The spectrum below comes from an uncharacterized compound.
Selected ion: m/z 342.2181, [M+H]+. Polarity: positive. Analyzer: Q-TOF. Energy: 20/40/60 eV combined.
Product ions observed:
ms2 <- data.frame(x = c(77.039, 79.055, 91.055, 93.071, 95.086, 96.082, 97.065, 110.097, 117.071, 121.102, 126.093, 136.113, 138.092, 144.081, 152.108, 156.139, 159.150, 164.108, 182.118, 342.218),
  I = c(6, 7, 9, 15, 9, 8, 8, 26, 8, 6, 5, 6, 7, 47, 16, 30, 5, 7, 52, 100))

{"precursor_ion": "C20H28N3O2+", "formula": "C20H27N3O2", "smiles": "O=C(NCCc1ccc2[nH]ccc2c1)N1CCCC2(CCOCC2)C1"}
